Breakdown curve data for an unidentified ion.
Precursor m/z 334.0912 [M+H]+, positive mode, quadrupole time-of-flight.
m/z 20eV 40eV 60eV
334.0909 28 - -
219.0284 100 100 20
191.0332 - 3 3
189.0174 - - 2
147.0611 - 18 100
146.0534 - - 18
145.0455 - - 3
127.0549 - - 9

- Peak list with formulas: 219.0284 C12H8FOS+
- What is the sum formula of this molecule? C17H16FNO3S
- Annotated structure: Cc1cc(C(=O)N2CCC(C(=O)O)C2)sc1-c1ccc(F)cc1
- Library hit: 1-[5-(4-fluorophenyl)-4-methylthiophene-2-carbonyl]pyrrolidine-3-carboxylic acid
